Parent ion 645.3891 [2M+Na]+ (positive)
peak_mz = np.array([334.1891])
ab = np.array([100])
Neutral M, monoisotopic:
311.1998
What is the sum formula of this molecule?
C19H25N3O
What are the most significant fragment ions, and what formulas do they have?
334.1891 C19H25N3NaO+
Which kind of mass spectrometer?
Bruker timsTOF Pro 2
Energy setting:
20/40/60 eV combined
CCS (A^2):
243.7
